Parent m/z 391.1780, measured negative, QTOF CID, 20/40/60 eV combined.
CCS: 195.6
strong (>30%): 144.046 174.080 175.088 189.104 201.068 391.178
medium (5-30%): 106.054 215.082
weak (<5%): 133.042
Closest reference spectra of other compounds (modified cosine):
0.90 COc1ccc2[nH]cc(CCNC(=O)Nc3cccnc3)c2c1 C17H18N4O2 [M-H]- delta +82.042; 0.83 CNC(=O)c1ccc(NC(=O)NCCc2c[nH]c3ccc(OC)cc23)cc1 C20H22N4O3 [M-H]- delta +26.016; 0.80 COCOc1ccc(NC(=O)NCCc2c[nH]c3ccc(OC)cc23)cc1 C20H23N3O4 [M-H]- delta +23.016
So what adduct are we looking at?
[M-H]-
What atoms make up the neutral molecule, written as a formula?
C22H24N4O3
Top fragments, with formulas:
201.068 C11H9N2O2-; 189.104 C11H13N2O-; 175.088 C10H11N2O-; 174.080 C10H10N2O-; 144.046 C9H6NO-
Compound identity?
N-[4-({[2-(5-methoxy-1H-indol-3-yl)ethyl]carbamoyl}amino)phenyl]cyclopropanecarboxamide
Translate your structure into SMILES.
c12ccc(OC)cc1c(CCNC(=O)Nc1ccc(NC(=O)C3CC3)cc1)c[nH]2
